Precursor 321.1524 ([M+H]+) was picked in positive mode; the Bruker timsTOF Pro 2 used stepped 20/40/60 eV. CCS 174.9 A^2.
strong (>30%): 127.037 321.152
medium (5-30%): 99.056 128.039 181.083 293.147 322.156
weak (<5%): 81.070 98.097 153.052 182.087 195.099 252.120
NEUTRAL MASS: 320.1449
PRECURSOR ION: C16H19F2N4O+
FRAGMENTS: 252.120 C14H16F2NO+, 181.083 C11H11F2+, 127.037 C7H5F2+
FORMULA: C16H18F2N4O
RDBE: 9
GROUPS: amide; benzene ring; aryl fluoride
SMILES: O=C(Cn1ccnn1)NCC1(c2ccc(F)cc2F)CCCC1
NAME: N-{[1-(2,4-difluorophenyl)cyclopentyl]methyl}-2-(1H-1,2,3-triazol-1-yl)acetamide
